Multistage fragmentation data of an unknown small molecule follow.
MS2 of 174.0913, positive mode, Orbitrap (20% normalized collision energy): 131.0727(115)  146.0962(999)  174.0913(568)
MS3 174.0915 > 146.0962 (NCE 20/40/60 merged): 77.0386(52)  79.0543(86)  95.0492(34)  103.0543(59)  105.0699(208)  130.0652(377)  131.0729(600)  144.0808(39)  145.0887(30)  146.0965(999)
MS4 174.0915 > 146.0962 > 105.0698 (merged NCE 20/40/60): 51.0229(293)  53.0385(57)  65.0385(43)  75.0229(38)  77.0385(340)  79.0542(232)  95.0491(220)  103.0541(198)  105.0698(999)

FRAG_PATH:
C11H12NO+ -(CO)-> C10H12N+ -(C2H3N)-> C8H9+
Question: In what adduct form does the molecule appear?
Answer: [M+H]+
Question: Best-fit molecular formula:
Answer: C11H11NO
Question: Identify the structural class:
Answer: Indoles and derivatives
Question: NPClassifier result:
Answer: Alkaloids / Tryptophan alkaloids
Question: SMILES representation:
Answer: Cc1cccc2c(C=O)cn(C)c12
Question: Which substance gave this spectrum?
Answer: 1,7-dimethyl-1H-indole-3-carbaldehyde
Question: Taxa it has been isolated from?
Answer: Lyngbya majuscula
